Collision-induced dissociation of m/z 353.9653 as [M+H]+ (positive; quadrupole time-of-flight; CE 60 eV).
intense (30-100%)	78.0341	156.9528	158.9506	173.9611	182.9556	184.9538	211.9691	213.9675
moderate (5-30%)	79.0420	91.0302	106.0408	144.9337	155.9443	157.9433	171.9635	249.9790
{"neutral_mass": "352.9582", "precursor_ion": "C11H9BrN5O2S+", "fragments": "79.0420 C5H5N+; 78.0341 C5H4N+", "formula": "C11H8BrN5O2S", "rdbe": "10", "groups": "aniline nitrogen, sulfonamide, pyridine, aryl bromide", "smiles": "O=S(=O)(Nc1nc2ccc(Br)cn2n1)c1cccnc1"}
